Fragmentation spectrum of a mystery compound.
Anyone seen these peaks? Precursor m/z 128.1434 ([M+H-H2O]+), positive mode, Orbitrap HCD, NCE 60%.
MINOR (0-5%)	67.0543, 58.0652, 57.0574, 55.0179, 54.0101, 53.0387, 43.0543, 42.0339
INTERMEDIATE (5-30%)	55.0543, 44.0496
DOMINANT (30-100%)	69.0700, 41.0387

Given [M+H-H2O]+, one obtains M = 128.1434 + 17.0033 = 145.1467 Da.
Within 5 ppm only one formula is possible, C8H19NO, with an error of +0.2 ppm and RDBE 0.
So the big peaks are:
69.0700 C5H9+, loss of C3H9N
55.0543 C4H7+, loss of C4H11N
53.0387 C4H5+, loss of C4H13N
44.0496 C2H6N+, loss of C6H12
43.0543 C3H7+, loss of C5H11N
41.0387 C3H5+, loss of C5H13N
Correct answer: CC(N)CCCC(C)(C)O with formula C8H19NO
Molecule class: Alcohols and polyols
